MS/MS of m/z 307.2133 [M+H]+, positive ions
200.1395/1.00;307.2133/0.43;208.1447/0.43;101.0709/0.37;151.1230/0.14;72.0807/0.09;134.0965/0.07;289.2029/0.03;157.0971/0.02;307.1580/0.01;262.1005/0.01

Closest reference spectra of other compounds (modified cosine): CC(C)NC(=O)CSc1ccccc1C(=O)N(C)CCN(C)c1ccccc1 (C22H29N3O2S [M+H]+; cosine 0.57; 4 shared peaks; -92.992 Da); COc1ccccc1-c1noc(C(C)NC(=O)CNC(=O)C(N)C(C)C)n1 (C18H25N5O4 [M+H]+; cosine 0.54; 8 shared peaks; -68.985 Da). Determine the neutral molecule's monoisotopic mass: 306.2056. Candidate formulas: C16H26N4O2 (+1.5 ppm), C16H34OS2 (+3.0 ppm), C14H31N2O3P (-3.9 ppm), C11H27ClN8 (+4.3 ppm), C15H31ClN2O2 (-4.5 ppm); 7 CHNOPSFCl formulas within 5 ppm. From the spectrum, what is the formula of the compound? C16H26N4O2. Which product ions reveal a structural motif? 72.0807 = valine immonium. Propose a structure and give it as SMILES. CC(C)C(N)C(=O)NCC(=O)NCCN(C)c1ccccc1. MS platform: Orbitrap ID-X. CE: NCE 20.
